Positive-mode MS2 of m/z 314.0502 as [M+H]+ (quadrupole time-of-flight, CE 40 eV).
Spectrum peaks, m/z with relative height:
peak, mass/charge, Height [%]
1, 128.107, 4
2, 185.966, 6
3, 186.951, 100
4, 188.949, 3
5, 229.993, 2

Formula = C12H16BrN3O2
Smiles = Cc1n[nH]c(C(=O)N2CCOC3CCCC32)c1Br
Name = 4-bromo-3-methyl-5-{octahydrocyclopenta[b][1,4]oxazine-4-carbonyl}-1H-pyrazole
